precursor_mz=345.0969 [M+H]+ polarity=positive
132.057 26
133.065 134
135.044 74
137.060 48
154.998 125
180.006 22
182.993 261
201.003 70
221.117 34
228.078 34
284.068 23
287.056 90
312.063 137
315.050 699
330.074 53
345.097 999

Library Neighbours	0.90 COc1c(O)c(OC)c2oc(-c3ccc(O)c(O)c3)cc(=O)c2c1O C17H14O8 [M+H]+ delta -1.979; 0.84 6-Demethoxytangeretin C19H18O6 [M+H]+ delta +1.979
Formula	C18H16O7
Fragments	330.074 C17H14O7+, 315.050 C16H11O7+, 312.063 C17H12O6+, 287.056 C15H11O6+
Neutral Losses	CH3 (a methyl radical) to 330.074
Rdbe	11
Np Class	Shikimates and Phenylpropanoids; Flavonoids
Smiles	COc1ccc(-c2cc(=O)c3c(O)c(OC)c(O)c(OC)c3o2)cc1
Name	Nevadensin
Reported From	Mentha x piperita, Limnophila geoffrayi, Ocimum americanum, Helianthus annuus and others
Instrument	Orbitrap ID-X
Collision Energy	merged NCE 20/45/60
